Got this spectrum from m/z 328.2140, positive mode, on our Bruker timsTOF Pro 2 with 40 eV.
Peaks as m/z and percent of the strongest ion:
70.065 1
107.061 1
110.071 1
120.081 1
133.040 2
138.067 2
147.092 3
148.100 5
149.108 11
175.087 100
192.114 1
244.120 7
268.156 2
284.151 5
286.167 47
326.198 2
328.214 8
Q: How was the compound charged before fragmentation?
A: [M+H]+
Q: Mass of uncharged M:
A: 327.2059
Q: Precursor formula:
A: C18H26N5O+
Q: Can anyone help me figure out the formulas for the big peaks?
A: 286.167 C15H20N5O+, 284.151 C15H18N5O+, 244.120 C12H14N5O+, 175.087 C10H11N2O+, 149.108 C9H13N2+
Q: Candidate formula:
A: C18H25N5O
Q: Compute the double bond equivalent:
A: 9
Q: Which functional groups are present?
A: amide, aniline nitrogen, pyridine, pyrrolidine, pyrazole
Q: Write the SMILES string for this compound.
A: Cc1nn(C(C)C)c(C)c1NC(=O)c1ccc(N2CCCC2)nc1
